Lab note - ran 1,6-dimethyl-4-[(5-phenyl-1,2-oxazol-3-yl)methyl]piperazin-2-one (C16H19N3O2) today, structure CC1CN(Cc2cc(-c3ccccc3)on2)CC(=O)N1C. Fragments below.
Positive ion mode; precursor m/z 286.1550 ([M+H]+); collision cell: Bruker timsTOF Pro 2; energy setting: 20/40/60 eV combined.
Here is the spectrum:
| m/z | rel. int. | ion |
|---|---|---|
| 70.0658 | 5 | C4H8N+ |
| 72.0815 | 22 | C4H10N+ |
| 77.0396 | 13 | C6H5+ |
| 84.0814 | 5 | C5H10N+ |
| 98.0844 | 11 | C5H10N2+ |
| 103.0551 | 6 |  |
| 105.0344 | 31 |  |
| 113.1081 | 87 | C6H13N2+ |
| 115.0551 | 4 |  |
| 128.0952 | 6 | C6H12N2O+ |
| 130.0660 | 6 | C9H8N+ |
| 132.0818 | 3 | C9H10N+ |
| 141.1032 | 88 | C7H13N2O+ |
| 160.0768 | 11 | C10H10NO+ |
| 172.0769 | 4 | C11H10NO+ |
| 186.0922 | 3 | C12H12NO+ |
| 201.1033 | 48 | C12H13N2O+ |
| 215.1189 | 35 | C13H15N2O+ |
| 258.1608 | 100 | C15H20N3O+ |
| 286.1557 | 34 | C16H20N3O2+ |
